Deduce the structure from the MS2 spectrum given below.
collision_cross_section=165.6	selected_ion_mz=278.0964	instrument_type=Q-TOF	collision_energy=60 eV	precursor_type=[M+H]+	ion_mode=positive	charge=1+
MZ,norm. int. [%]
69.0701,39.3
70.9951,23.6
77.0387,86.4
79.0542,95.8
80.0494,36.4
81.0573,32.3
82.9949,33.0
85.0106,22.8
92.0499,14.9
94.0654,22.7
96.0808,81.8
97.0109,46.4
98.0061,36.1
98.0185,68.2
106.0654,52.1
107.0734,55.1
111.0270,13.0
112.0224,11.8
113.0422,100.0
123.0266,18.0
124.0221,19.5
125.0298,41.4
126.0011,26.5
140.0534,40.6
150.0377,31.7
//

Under [M+H]+, neutral M equals 278.0964 - 1.0073 = 277.0891 Da.
Candidates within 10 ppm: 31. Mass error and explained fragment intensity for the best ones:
C10H16FN3O3S -1.9 ppm, 100%
C13H15N3O2S +2.3 ppm, 100%
C11H20NO3PS -3.7 ppm, 100%
C8H16ClN7S +5.3 ppm, 100%
Both C13H15N3O2S and C8H16ClN7S account for the product ions equally. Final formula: C13H15N3O2S (+2.3 ppm, RDBE 8).
Proposed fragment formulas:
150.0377 C8H8NS+, loss of C5H8N2O2
140.0534 C7H10NS+, loss of C6H6N2O2
125.0298 C6H7NS+, loss of C7H9N2O2
124.0221 C6H6NS+, loss of C7H10N2O2
123.0266 C7H7S+, loss of C6H9N3O2
111.0270 C6H7S+, loss of C7H9N3O2
80.0494 C5H6N+, loss of C8H10N2O2S
All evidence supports C13H15N3O2S with the connectivity C(C)(C)(C)c1ncsc1C(=O)Nc1ncccc1O.
